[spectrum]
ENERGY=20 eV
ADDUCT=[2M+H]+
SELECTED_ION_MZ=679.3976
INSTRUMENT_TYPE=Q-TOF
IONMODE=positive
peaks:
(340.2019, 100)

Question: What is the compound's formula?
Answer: C20H25N3O2
Question: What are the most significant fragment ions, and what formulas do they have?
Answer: 340.2019 C20H26N3O2+
Question: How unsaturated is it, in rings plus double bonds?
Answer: 10
